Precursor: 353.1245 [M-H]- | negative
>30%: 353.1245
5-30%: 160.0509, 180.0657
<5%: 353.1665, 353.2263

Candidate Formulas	C18H26O3S2 (-1.6 ppm), C18H18N4O4 (-2.9 ppm), C8H22ClF3N8S (-3.1 ppm); 40 CHNOPSFCl formulas within 5 ppm
Formula	C18H18N4O4
Smiles	COc1cc(OC)cc(C(=O)N2CCc3nc4cc[nH]n4c(=O)c3C2)c1
Instrument	Orbitrap ID-X
Collision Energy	NCE 20
